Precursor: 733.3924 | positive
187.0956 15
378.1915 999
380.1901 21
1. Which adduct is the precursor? [2M+Na]+
2. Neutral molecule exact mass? 355.2008
3. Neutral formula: C19H25N5O2
4. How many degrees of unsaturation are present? 10
5. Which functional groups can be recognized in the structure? urea, benzene ring, piperazine, pyrimidine
6. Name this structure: N-{[4-(propan-2-yloxy)phenyl]methyl}-4-(pyrimidin-2-yl)piperazine-1-carboxamide
7. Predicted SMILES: CC(C)Oc1ccc(CNC(=O)N2CCN(c3ncccn3)CC2)cc1
8. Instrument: Bruker timsTOF Pro 2
9. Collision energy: 60 eV
10. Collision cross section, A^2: 273.2
